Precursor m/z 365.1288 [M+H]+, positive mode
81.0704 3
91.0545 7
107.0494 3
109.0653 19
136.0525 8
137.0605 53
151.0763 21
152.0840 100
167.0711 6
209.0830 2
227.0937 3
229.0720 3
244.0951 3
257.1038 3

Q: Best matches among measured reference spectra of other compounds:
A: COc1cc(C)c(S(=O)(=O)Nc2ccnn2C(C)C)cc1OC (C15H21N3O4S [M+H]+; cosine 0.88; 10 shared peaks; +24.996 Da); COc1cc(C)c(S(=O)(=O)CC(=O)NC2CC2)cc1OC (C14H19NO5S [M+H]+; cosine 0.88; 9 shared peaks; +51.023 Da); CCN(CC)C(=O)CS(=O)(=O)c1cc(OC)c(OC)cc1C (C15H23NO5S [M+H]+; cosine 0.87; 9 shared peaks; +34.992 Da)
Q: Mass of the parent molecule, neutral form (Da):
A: 364.1205
Q: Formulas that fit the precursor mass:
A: C21H20ClF3 (+2.6 ppm), C16H20N4O4S (+2.7 ppm), C10H23Cl2FN6O3 (+6.2 ppm), C12H13F5N8 (+8.8 ppm); 113 CHNOPSFCl formulas within 10 ppm
Q: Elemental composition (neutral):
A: C16H20N4O4S
Q: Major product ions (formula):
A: 151.0763 C9H11O2+, 137.0605 C8H9O2+, 109.0653 C7H9O+, 91.0545 C7H7+
Q: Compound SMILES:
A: COc1cc(C)c(S(=O)(=O)Nc2nn(C(C)C)cc2C#N)cc1OC
Q: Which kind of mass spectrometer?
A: Bruker timsTOF Pro 2
Q: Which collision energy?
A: 40 eV
Q: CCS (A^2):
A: 189.7
